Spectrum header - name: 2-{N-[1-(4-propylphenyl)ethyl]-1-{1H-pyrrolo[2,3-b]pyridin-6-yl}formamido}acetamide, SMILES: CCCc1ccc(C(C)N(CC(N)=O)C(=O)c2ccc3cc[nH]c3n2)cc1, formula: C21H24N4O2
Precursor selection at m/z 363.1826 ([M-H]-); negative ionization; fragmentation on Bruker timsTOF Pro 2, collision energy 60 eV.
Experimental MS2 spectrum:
- dominant (>30%): 116.038 [C7H4N2-] / 117.047 [C7H5N2-] / 142.041 [C8H4N3-]
- intermediate (5-30%): 115.031 [C7H3N2-] / 171.044 / 172.051 [C9H6N3O-]
- minor (<5%): 160.050 / 173.059
CCS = 196.0
